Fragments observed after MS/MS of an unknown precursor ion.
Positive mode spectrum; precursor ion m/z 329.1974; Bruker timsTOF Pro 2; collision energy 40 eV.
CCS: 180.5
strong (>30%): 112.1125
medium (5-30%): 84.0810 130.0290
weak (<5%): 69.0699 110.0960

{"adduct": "[M+H]+", "formula": "C18H24N4O2", "smiles": "CCN1CCC(N(C)C(=O)CNC(=O)c2ccc(C#N)cc2)CC1"}
